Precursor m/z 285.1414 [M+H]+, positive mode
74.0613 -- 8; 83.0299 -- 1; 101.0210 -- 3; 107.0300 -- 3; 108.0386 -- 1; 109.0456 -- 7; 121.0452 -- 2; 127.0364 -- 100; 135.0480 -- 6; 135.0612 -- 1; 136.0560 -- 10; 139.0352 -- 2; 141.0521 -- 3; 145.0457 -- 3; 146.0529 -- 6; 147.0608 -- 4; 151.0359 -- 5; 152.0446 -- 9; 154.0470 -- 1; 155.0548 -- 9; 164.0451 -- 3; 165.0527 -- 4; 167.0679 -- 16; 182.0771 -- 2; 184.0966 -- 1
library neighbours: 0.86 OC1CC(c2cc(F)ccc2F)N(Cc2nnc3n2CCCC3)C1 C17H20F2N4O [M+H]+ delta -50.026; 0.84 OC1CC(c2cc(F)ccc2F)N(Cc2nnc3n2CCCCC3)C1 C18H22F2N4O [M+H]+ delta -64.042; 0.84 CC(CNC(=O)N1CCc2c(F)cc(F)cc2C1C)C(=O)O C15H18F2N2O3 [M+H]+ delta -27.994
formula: C14H18F2N2O2
smiles: C(=O)(C(N)COC)N1CCc2c(F)cc(F)cc2C1C
instrument: Bruker timsTOF Pro 2
collision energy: 60 eV
ccs: 167.5
